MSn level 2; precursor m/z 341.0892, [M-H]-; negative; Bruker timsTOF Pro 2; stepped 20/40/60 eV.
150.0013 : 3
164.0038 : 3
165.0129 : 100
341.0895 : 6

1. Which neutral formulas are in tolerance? C14H16F2N4O2S (+0.8 ppm), C13H23FO5S2 (-1.8 ppm), C16H15ClN6O (-9.1 ppm), C18H18ClF3O (-9.8 ppm); 91 CHNOPSFCl formulas within 10 ppm
2. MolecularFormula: C14H16F2N4O2S
3. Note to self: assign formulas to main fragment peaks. 165.0129 C7H5N2OS-
4. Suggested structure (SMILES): O=C(Nc1cc(-c2cccs2)on1)NC1CCN(CC(F)F)C1
